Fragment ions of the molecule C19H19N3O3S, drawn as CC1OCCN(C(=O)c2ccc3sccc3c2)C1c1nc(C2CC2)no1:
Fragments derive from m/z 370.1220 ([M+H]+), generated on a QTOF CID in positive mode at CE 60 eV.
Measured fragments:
89.0391 10
133.0113 100 C8H5S+
161.0064 41 C9H5OS+
CCS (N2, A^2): 189.3
